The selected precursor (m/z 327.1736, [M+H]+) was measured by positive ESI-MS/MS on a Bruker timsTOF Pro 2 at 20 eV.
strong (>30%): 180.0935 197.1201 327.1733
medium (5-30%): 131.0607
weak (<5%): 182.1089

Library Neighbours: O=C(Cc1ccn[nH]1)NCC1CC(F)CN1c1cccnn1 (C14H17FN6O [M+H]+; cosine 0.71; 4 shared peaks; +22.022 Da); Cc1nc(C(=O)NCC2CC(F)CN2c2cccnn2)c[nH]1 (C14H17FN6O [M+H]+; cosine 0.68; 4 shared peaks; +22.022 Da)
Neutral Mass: 326.1655
Candidate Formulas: C17H19FN6 (+2.5 ppm), C11H21F3N6O2 (-4.6 ppm), C12H22N8OS (+8.0 ppm); 38 CHNOPSFCl formulas within 10 ppm
Formula: C17H19FN6
Precursor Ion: C17H20FN6+
Groups: secondary amine, benzene ring, pyrrolidine, pyrazole
Smiles: FC1CC(CNCc2cccc3cn[nH]c23)N(c2cccnn2)C1
